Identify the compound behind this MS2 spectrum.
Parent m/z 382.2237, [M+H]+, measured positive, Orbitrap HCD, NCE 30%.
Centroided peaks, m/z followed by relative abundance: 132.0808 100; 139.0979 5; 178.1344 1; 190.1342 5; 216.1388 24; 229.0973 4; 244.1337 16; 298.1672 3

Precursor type [M+H]+; M(neutral) = 382.2237 - 1.0073 = 381.2164 Da.
Searched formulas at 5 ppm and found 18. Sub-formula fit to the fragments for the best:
C21H27N5O2 -0.1 ppm, 100%
C16H28ClN9 +2.1 ppm, 90%
C18H28FN5O3 -3.1 ppm, 97%
C19H32N3O3P -4.5 ppm, 94%
C20H32ClN3O2 -4.9 ppm, 84%
The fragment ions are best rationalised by C21H27N5O2 (delta -0.1 ppm, RDBE 11).
Fragment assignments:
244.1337 C15H18NO2+, loss of C6H10N4
229.0973 C13H13N2O2+, loss of C8H15N3
216.1388 C14H18NO+, loss of C7H10N4O
139.0979 C6H11N4+, loss of C15H17NO2
132.0808 C9H10N+, loss of C12H18N4O2
The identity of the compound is Cc1nnc2n1CCN(C(=O)C1Cc3ccccc3CN1C(=O)CC(C)C)C2, formula C21H27N5O2.
